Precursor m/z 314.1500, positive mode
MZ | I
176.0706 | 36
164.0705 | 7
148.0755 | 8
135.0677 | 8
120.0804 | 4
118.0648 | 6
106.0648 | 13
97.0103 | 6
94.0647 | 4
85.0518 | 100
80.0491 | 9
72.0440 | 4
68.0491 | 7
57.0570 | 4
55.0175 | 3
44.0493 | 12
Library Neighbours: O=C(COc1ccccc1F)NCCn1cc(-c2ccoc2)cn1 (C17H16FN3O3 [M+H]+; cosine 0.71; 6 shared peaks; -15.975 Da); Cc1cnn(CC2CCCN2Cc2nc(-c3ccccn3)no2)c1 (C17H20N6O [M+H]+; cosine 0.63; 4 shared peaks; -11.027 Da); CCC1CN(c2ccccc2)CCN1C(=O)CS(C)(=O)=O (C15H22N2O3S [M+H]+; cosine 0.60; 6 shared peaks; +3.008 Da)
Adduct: [M+H]+
Formula: C17H19N3O3
Smiles: O=C(COc1ccc2c(c1)NC(=O)CC2)NCCn1cccc1
Instrument: Orbitrap ID-X
Collision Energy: NCE 60%
